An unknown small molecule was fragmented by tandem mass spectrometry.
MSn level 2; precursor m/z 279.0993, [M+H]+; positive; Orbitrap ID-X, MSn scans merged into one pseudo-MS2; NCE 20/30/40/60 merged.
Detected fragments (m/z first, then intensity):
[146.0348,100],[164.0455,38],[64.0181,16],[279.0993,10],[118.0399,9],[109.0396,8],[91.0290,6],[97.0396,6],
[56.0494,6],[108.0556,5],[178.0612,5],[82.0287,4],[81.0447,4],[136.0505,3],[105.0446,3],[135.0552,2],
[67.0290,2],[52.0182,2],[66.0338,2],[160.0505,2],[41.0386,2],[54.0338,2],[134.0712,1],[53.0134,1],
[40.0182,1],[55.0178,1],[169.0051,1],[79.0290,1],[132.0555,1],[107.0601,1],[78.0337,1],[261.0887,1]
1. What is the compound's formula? C14H10N6O
2. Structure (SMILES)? O=C(Nc1ccc2cn[nH]c2c1)c1cnn2cccnc12
